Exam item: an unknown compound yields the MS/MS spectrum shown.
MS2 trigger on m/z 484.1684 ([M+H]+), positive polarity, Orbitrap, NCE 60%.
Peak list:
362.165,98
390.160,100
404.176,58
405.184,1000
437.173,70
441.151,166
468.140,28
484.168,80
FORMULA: C28H25N3O3S
SMILES: COc1ccc2cc(-c3c(-c4ccncc4)nc(-c4ccc(S(C)(=O)=O)cc4C)n3C)ccc2c1
